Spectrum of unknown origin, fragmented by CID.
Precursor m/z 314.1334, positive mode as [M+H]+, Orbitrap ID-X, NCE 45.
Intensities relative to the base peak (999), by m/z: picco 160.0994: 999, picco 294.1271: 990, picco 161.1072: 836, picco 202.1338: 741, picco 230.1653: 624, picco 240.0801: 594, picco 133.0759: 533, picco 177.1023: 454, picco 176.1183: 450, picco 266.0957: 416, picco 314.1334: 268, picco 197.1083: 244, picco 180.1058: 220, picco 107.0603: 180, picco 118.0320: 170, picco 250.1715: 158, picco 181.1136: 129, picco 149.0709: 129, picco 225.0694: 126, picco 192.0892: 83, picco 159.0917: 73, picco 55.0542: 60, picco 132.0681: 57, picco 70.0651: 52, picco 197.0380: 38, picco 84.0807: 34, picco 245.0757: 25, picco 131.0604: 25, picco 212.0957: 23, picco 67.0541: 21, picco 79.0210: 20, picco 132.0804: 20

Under [M+H]+, neutral M equals 314.1334 - 1.0073 = 313.1261 Da.
Even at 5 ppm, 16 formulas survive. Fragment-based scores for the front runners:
C14H20FN3O2S +0.3 ppm, 100%
C12H14F3N7 -0.5 ppm, 78%
C17H19N3OS +4.0 ppm, 64%
C13H19N3O6 -4.0 ppm, 55%
C9H15F4N7O -4.1 ppm, 54%
Fragment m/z 118.0320 (C4H8NOS+) is derivable from C14H20FN3O2S only; C12H14F3N7 lacks the atoms for it.
Fragment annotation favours C14H20FN3O2S, with a +0.3 ppm error and RDBE of 6.
Fragment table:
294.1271 C14H20N3O2S+, loss of hydrogen fluoride (FH)
240.0801 C10H14N3O2S+, loss of C4H7F
161.1072 C10H13N2+, loss of C4H8FNO2S
160.0994 C10H12N2+, loss of C4H9FNO2S
133.0759 C8H9N2+, loss of C6H12FNO2S
Fragments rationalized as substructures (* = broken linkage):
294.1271 *C1CCCN(c2cc(S(=O)(=O)N3CCCC3)ccn2)C1
161.1072 *c1ccnc(N2CCCC(*)C2)c1
160.0994 *c1ccnc(N2CCCC(*)C2)c1
Structure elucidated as O=S(=O)(c1ccnc(N2CCCC(F)C2)c1)N1CCCC1; its formula is C14H20FN3O2S.
